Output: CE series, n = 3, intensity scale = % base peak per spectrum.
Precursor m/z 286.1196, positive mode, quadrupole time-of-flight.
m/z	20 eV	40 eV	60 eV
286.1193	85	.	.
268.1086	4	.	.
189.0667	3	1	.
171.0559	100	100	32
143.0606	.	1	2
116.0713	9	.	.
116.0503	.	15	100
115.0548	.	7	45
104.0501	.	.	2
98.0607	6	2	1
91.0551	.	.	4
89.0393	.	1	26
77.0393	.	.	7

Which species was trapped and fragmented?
[M+H]+
For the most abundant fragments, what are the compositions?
171.0559 C10H7N2O+
Composition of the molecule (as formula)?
C15H15N3O3
Molecular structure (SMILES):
O=C(O)C1CCN(C(=O)c2cc(-c3ccccc3)[nH]n2)C1
